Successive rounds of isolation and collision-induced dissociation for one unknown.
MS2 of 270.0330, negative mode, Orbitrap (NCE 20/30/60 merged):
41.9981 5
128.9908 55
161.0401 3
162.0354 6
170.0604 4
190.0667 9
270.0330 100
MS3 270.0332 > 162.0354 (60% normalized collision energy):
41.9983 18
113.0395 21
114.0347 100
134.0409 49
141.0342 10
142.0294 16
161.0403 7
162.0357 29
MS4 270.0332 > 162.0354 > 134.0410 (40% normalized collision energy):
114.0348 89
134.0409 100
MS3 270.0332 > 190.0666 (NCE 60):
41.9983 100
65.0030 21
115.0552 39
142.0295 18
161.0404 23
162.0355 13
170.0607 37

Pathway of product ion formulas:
C12H10ClFNO3- -(CHClO2)-> C11H9FNO-
1. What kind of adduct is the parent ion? [M-H]-
2. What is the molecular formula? C12H11ClFNO3
3. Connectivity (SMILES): O=C(O)C1CCCN1C(=O)c1cccc(F)c1Cl
